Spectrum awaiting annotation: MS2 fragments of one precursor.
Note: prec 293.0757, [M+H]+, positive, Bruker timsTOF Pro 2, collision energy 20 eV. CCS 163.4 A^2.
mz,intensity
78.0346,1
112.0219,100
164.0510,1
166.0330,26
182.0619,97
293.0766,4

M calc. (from [M+H]+): 293.0757 - 1.0073 = 292.0684 Da
Taking C14H13FN2O2S from the 54 candidates at 10 ppm (+0.8 ppm error, RDBE 9).
Taking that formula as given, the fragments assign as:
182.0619 C9H9FNO2+, loss of C5H5NS
112.0219 C5H6NS+, loss of C9H8FNO2
Possible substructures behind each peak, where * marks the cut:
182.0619 *CCC(=O)Nc1ccc(O)cc1F
112.0219 *Sc1ccccn1
Final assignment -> N-(2-fluoro-4-hydroxyphenyl)-3-(pyridin-2-ylsulfanyl)propanamide, C14H13FN2O2S, O=C(CCSc1ccccn1)Nc1ccc(O)cc1F
